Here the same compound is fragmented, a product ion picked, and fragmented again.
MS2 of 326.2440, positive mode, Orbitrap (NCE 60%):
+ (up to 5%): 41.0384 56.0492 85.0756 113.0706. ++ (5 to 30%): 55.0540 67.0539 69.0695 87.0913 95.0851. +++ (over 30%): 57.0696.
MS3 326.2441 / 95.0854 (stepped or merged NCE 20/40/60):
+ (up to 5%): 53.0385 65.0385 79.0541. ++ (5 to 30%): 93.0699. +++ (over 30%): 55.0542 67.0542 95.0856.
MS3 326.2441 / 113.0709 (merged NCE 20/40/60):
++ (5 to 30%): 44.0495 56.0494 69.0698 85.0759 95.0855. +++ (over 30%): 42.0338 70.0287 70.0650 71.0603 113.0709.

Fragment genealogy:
C17H32N3O3+, minus C10H21N3O3 gives C7H11+
C17H32N3O3+, minus C12H23NO2 gives C5H9N2O+
adduct: [M+H]+
formula: C17H31N3O3
smiles: CC1(C)CC(NC(=O)N2CCN(C(=O)C(C)(C)C)CC2)CCO1
